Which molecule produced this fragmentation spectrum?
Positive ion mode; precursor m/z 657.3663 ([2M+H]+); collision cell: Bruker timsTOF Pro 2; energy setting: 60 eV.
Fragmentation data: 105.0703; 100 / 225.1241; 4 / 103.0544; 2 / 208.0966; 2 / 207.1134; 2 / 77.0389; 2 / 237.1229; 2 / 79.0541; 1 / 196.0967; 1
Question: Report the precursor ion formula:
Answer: C38H49N4O6+
Question: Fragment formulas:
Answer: 225.1241 C11H17N2O3+; 105.0703 C8H9+
Question: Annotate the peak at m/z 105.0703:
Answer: C8H9+
Question: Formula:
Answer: C19H24N2O3
Question: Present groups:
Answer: amide; lactam; alcohol; benzene ring
Question: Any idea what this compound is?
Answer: 4-(3-cyclopropyl-3-hydroxyazetidine-1-carbonyl)-1-[(4-methylphenyl)methyl]pyrrolidin-2-one
Question: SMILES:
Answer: Cc1ccc(CN2CC(C(=O)N3CC(O)(C4CC4)C3)CC2=O)cc1
